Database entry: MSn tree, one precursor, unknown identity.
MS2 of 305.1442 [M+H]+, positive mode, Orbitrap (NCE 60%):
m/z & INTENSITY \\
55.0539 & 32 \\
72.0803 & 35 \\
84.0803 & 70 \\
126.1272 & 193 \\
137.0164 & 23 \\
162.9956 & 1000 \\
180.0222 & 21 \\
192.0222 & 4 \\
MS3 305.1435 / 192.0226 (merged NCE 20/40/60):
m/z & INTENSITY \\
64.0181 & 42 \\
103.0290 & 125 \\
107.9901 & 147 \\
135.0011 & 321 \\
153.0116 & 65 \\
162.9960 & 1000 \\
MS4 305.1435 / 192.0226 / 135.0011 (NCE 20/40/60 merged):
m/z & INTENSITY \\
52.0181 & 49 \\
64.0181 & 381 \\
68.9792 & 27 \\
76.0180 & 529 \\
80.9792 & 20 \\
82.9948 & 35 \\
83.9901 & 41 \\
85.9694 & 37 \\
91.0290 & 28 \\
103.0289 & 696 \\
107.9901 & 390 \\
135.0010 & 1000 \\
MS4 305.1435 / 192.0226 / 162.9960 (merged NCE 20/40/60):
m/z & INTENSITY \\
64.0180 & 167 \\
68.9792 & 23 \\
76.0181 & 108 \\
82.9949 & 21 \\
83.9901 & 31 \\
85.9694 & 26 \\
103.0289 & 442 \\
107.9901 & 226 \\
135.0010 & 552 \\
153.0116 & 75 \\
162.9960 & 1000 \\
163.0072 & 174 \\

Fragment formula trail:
C15H21N4OS+, minus C7H15N gives C8H6N3OS+, minus C2H3NO gives C6H3N2S+
C15H21N4OS+, minus C7H15N gives C8H6N3OS+, minus CH3N gives C7H3N2OS+
formula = C15H20N4OS
smiles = C(CCCN1CCCC1)NC(=O)c1ccc2nsnc2c1
